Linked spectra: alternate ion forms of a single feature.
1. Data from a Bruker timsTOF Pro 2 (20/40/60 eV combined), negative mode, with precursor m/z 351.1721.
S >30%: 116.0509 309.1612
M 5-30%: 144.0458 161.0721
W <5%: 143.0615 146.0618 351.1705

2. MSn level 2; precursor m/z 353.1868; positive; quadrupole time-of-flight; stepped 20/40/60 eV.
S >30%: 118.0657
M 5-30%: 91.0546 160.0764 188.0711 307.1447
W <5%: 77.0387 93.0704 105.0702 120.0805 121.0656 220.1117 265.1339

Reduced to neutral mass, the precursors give 352.1794 from 351.1721 as [M-H]-, 352.1795 from 353.1868 as [M+H]+.
{"formula": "C21H24N2O3", "fragments": "from the [M-H]- precursor, 309.1612 C19H21N2O2-; 161.0721 C9H9N2O-; 144.0458 C9H6NO-; 116.0509 C8H6N-", "smiles": "C(C)OCc1ccccc1CNC(=O)C1Cc2ccccc2N1C(C)=O"}
